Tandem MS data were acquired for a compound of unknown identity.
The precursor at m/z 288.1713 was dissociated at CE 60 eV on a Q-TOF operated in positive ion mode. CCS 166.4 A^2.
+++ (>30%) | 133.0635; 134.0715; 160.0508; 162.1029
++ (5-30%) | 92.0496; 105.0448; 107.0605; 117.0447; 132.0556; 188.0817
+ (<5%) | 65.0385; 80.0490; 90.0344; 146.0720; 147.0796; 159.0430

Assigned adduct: [M+H]+. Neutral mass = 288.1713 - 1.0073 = 287.1640 Da.
Q: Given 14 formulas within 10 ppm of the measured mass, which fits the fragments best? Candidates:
C9H21N9S -0.1 ppm, 67%
C16H21N3O2 +2.3 ppm, 100%
C14H26NO3P -3.5 ppm, 84%
C15H26ClNO2 -4.1 ppm, 68%
C9H18FN9O +7.6 ppm, 70%
The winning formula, C16H21N3O2, shows a +2.3 ppm deviation and RDBE 8.
Annotated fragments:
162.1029 C9H12N3+, loss of C7H10O2
160.0508 C8H6N3O+, loss of C8H16O
134.0715 C7H8N3+, loss of C9H14O2
132.0556 C7H6N3+, loss of C9H16O2
92.0496 C6H6N+, loss of C10H16N2O2
This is N-(1-ethyl-1H-1,3-benzodiazol-2-yl)-2-methyloxane-3-carboxamide (C16H21N3O2): CCn1c(NC(=O)C2CCCOC2C)nc2ccccc21
